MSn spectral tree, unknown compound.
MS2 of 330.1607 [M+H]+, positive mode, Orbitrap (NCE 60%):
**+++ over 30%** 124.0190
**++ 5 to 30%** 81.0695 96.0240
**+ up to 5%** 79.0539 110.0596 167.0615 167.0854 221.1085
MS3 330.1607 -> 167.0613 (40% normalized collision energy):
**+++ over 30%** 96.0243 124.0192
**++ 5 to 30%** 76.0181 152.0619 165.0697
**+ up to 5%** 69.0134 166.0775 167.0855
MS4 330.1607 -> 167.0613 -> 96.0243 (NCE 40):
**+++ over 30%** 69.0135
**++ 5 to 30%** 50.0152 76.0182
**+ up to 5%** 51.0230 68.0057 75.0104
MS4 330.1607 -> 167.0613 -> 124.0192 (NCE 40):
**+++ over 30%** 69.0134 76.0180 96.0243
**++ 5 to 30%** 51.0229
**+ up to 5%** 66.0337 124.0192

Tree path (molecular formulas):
C18H21FN3O2+ -(C10H13NO)-> C8H8FN2O+ -(C3H5NO)-> C5H3FN+
C18H21FN3O2+ -(C10H13NO)-> C8H8FN2O+ -(C2H5N)-> C6H3FNO+
Formula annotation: C18H20FN3O2. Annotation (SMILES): Cc1cccc(OCC2CCCN(C(=O)c3ccncc3F)C2)n1.
